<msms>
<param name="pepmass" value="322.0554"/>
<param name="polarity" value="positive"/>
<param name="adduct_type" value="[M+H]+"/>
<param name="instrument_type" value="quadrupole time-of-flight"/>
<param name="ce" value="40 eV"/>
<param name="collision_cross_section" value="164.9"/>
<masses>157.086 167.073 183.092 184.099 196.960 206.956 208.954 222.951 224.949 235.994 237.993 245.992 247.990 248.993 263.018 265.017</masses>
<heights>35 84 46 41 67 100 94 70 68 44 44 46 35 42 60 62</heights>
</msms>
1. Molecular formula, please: C14H16BrN3O
2. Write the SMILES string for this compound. CNC(=O)C1CCCC1Nc1ccc(Br)cc1C#N
